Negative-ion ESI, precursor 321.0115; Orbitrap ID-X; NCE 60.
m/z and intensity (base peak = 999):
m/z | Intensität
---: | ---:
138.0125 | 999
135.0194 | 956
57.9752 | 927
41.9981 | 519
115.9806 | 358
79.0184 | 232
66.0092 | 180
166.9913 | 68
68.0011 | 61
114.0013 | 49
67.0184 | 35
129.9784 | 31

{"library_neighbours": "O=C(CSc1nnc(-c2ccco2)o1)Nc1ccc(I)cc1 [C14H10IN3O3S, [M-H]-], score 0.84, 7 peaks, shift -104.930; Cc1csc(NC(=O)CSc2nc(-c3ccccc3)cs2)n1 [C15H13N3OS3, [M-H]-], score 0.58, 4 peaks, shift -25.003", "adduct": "[M-H]-", "neutral_mass": "322.0194", "formula": "C12H10N4O3S2", "fragments": "166.9913 C6H3N2O2S-, 135.0194 C6H3N2O2-, 68.0011 C2N2O-, 57.9752 CNS-, 41.9981 CNO-", "groups": "amide, thioether, furan, thiazole", "smiles": "Cc1csc(NC(=O)CSc2nnc(-c3ccco3)o2)n1"}
